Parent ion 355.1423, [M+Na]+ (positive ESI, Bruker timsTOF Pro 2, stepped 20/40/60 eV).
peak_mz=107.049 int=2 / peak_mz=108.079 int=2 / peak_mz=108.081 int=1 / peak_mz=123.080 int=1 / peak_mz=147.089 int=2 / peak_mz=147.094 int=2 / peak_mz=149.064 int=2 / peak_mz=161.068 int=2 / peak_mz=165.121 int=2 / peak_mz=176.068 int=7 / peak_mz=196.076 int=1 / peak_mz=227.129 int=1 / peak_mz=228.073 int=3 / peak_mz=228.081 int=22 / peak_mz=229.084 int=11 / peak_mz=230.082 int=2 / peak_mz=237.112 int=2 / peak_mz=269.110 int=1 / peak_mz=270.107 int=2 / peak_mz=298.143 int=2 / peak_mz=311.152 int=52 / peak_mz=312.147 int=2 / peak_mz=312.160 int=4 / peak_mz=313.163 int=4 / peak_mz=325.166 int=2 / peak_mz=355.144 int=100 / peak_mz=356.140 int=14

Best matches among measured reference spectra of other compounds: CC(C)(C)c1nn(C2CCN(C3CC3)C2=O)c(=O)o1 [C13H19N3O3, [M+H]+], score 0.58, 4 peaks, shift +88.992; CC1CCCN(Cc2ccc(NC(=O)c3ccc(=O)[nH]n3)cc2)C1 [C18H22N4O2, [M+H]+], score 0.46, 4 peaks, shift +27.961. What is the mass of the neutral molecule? 332.1536. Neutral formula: C18H21FN2O3. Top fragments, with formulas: 311.152 C17H21FN2NaO+, 176.068 C8H11NNaO2+. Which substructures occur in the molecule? carboxylic acid, amide, tertiary amine, benzene ring, pyrrolidine, aryl fluoride. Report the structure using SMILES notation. O=C(O)C1CCC(C(=O)N2CCc3ccc(F)cc3C2)N1C1CC1.
